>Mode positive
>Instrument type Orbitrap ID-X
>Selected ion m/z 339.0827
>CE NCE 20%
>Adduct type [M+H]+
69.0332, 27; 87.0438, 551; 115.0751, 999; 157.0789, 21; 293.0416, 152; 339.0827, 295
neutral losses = C2H6O (ethanol) to 293.0416
formula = C15H18N2O3S2
smiles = CCOC(=O)CCCSc1nc2sc3c(c2c(=O)[nH]1)CCC3
